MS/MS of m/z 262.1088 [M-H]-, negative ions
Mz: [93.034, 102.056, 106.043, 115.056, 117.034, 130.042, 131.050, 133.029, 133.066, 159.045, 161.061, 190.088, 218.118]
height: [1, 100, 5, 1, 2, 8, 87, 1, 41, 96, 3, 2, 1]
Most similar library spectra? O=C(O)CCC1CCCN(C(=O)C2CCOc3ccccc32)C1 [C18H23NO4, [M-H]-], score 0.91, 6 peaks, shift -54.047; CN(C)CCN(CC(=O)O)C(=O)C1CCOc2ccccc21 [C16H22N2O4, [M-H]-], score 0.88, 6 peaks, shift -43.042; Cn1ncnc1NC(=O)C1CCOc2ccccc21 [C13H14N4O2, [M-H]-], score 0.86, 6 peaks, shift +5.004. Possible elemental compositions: C14H17NO4 (+1.2 ppm), C12H19F2NOS (+2.0 ppm), C11H18FNO5 (-3.1 ppm); 14 CHNOPSFCl formulas within 10 ppm. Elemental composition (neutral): C14H17NO4. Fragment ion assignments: 159.045 C10H7O2-, 133.066 C9H9O-, 131.050 C9H7O-, 130.042 C9H6O-, 106.043 C7H6O-, 102.056 C4H8NO2-. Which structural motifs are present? carboxylic acid; amide; benzene ring. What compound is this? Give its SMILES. CCN(CC(=O)O)C(=O)C1CCOc2ccccc21. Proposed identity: 2-[1-(3,4-dihydro-2H-1-benzopyran-4-yl)-N-ethylformamido]acetic acid. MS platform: Bruker timsTOF Pro 2. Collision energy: 40 eV. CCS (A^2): 162.9.
